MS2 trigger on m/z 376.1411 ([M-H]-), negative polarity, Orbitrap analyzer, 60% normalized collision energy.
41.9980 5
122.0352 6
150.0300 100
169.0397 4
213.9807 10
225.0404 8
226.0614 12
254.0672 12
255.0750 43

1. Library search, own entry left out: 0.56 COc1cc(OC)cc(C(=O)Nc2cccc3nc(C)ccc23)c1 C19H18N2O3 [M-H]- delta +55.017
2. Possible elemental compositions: C20H27NO2S2 (+0.1 ppm), C20H19N5O3 (-1.1 ppm), C14H20N9O2P (+1.6 ppm), C12H21ClFN9O2 (-1.9 ppm); 46 CHNOPSFCl formulas within 5 ppm
3. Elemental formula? C20H19N5O3
4. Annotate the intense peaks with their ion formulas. 254.0672 C12H8N5O2-, 225.0404 C11H5N4O2-, 150.0300 C6H4N3O2-, 41.9980 CNO-
5. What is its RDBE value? 14
